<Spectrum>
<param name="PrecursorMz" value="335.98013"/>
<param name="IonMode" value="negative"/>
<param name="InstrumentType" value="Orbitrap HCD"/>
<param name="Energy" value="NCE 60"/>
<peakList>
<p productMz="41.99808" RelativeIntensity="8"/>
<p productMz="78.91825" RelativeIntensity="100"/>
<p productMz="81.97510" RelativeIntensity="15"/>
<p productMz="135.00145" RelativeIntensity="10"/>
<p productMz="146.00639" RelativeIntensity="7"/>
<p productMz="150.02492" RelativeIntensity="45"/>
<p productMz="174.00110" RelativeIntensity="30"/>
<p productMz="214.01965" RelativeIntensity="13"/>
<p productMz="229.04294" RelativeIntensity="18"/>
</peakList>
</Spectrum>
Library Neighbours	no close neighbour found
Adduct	[M-H]-
Formula	C13H12BrN3OS
Fragments	229.04294 C12H9N2OS-; 214.01965 C11H6N2OS-; 150.02492 C7H6N2S-; 78.91825 Br-; 41.99808 CNO-
Diagnostic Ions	78.91825 = bromide, 41.99808 = cyanate
Smiles	CCC(=NNC(=O)c1cccnc1)c1ccc(Br)s1
